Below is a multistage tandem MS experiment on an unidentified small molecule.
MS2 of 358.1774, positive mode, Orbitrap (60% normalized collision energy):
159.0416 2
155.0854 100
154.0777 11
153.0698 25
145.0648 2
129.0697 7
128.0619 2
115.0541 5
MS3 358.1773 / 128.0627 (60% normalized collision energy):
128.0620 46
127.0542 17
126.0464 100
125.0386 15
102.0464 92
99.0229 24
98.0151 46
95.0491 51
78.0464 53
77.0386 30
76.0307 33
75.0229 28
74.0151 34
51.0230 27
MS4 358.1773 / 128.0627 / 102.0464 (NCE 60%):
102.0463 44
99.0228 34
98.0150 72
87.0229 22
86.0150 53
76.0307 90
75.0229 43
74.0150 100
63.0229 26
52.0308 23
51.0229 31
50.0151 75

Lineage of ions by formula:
C22H23F3N+, minus C12H15F3N gives C10H8+, minus C2H2 gives C8H6+
1. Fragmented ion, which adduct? [M+H]+
2. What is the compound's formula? C22H22F3N
3. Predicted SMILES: CC(NCCCc1cccc(C(F)(F)F)c1)c1cccc2ccccc12
4. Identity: Cinacalcet
